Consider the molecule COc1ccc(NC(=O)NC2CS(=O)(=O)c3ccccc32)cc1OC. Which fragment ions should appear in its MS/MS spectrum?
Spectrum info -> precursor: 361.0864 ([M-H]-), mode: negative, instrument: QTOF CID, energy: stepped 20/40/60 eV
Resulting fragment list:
77.040|6%[C6H5-] 118.067|15%[C8H8N-] 122.025|44% 137.048|26%[C7H7NO2-] 144.046|70%[C9H6NO-] 152.072|7%[C8H10NO2-] 182.028|100%[C8H8NO2S-]
